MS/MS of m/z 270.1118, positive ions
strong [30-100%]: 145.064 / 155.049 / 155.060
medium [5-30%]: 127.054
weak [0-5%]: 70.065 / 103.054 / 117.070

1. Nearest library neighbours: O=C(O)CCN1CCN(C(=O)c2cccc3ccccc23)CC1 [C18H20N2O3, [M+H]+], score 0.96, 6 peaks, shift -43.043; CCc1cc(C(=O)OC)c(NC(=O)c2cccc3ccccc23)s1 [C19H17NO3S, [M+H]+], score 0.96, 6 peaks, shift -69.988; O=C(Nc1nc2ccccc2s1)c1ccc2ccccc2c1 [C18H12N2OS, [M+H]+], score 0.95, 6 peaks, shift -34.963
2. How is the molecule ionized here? [M+H]+
3. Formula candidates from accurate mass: C16H15NO3 (-2.5 ppm), C7H17FN5O3P (-2.9 ppm), C9H12FN7O2 (+3.2 ppm), C8H17ClFN5O2 (-3.6 ppm), C9H20FN3OS2 (+5.0 ppm); 11 CHNOPSFCl formulas within 5 ppm
4. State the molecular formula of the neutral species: C16H15NO3
5. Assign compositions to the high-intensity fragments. 155.049 C11H7O+; 127.054 C10H7+
6. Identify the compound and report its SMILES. O=C(NC1(C(=O)O)CCC1)c1ccc2ccccc2c1
7. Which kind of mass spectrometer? Orbitrap ID-X
8. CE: NCE 60%
